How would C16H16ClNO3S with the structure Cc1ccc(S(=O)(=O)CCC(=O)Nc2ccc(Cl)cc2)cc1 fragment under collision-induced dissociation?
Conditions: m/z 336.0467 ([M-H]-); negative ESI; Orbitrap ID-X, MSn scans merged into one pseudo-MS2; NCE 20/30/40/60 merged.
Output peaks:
S, over 30%: 63.9623, 91.0552, 155.0168
M, 5 to 30%: 107.0502, 336.0455
